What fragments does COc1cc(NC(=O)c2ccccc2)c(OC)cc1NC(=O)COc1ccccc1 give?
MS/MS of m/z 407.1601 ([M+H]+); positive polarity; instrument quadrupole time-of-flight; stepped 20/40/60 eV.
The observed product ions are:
SMALL [0-5%]: 302.1271
MEDIUM [5-30%]: 285.1240	407.1613
LARGE [30-100%]: 77.0388	105.0342
